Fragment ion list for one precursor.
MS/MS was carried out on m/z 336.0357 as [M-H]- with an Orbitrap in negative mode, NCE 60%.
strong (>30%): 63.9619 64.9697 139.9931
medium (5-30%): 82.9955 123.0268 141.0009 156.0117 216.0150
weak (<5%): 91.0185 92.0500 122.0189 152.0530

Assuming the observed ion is [M-H]-, M is 336.0357 + 1.0073 = 337.0430 Da.
50 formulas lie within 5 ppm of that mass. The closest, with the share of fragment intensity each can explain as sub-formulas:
C10H15F4NO3S2 +0.1 ppm, 99%
C10H16ClN5O2S2 -1.2 ppm, 100%
C13H14F3NO2S2 +3.5 ppm, 100%
C15H15NO4S2 -3.8 ppm, 100%
Fragment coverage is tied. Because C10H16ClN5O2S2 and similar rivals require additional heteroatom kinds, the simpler C15H15NO4S2 is chosen (-3.8 ppm; RDBE 9).
Going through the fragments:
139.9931 C6H4O2S-, loss of C9H10NO2S
123.0268 C7H7S-, loss of C8H7NO4S
82.9955 C4H3S-, loss of C11H11NO4S
64.9697 HO2S-, loss of C15H13NO2S
63.9619 O2S-, loss of C15H14NO2S
The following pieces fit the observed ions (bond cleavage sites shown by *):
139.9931 *c1ccc(S(*)(=O)=O)cc1
123.0268 *CCC(*)c1ccsc1
82.9955 *c1ccsc1
Spectrum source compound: O=C(O)c1ccc(S(=O)(=O)N2CCCC2c2ccsc2)cc1, C15H15NO4S2.
